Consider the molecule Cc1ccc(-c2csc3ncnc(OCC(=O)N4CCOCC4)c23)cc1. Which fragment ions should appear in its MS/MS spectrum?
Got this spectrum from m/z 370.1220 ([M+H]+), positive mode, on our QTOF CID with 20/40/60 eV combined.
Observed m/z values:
Dominant [30-100%]: 225.0489, 255.0594, 283.0548, 370.1233
Intermediate [5-30%]: 100.0762, 154.0658, 171.0275, 198.0380, 200.0540, 227.0649
Minor [0-5%]: 129.0709, 173.0392, 212.0514, 216.0487, 224.0408, 228.0486
CCS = 269.9
